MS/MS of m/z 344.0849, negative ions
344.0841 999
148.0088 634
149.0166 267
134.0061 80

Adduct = [M-H]-
Formula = C20H15N3OS
Rdbe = 15
Groups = benzene ring, thiazole
Smiles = C(=NNc1nc2ccccc2s1)c1cccc(Oc2ccccc2)c1
Instrument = Orbitrap ID-X
Collision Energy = NCE 20
